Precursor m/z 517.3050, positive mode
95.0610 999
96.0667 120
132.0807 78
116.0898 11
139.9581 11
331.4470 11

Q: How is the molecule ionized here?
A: [2M+H]+
Q: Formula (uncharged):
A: C14H18N4O
Q: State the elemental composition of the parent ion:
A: C28H37N8O2+
Q: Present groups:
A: amide, primary amine, benzene ring, pyrazole
Q: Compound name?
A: 3-amino-N-[(1-methyl-1H-pyrazol-4-yl)methyl]-2-phenylpropanamide
Q: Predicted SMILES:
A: Cn1cc(CNC(=O)C(CN)c2ccccc2)cn1
Q: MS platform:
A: Bruker timsTOF Pro 2
Q: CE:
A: 60 eV
Q: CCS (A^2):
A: 219.5
